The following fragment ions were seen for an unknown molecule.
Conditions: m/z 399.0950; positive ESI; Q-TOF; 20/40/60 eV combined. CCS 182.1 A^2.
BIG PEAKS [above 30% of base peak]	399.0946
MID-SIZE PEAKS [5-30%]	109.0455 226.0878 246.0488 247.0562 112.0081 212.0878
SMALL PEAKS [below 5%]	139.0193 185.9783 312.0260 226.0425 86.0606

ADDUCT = [M+H]+
FORMULA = C18H20ClFN2O3S
SMILES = O=S(=O)(Cc1cccc(F)c1)Nc1ccc(Cl)c(CN2CCOCC2)c1
